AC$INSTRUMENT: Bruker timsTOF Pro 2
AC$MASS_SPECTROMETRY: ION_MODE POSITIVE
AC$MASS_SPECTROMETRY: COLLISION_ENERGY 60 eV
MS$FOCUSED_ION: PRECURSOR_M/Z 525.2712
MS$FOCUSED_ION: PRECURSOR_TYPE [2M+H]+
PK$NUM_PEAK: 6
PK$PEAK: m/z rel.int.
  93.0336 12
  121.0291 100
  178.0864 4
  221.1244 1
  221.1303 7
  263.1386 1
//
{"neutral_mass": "262.1317", "formula": "C14H18N2O3", "precursor_ion": "C28H37N4O6+", "smiles": "CC(=O)N1CCCN(C(=O)c2cccc(O)c2)CC1"}
